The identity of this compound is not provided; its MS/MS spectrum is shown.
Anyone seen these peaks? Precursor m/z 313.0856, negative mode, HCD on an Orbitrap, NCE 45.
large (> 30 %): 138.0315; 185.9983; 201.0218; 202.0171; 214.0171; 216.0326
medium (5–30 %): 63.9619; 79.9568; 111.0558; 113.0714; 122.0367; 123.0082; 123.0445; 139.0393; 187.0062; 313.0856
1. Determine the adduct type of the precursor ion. [M-H]-
2. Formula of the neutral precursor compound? C13H18N2O5S
3. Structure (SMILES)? COc1ccc(S(=O)(=O)NCC(=O)NC2CC2)cc1OC
